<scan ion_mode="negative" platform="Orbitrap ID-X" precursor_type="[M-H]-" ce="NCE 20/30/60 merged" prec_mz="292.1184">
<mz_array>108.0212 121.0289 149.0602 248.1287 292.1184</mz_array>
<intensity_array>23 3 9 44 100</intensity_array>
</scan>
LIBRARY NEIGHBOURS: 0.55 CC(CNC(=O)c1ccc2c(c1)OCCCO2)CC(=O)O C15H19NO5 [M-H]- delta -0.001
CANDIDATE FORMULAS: C15H19NO5 (-2.2 ppm), C10H19F4NO4 (+2.2 ppm), C16H20FNOS (+2.4 ppm), C8H16FN7O4 (+3.1 ppm), C6H18F3N7OS (+3.8 ppm); 10 CHNOPSFCl formulas within 5 ppm
FORMULA: C15H19NO5
GROUPS: carboxylic acid; amide; benzene ring
SMILES: CC(C)C(NC(=O)c1ccc2c(c1)OCCCO2)C(=O)O
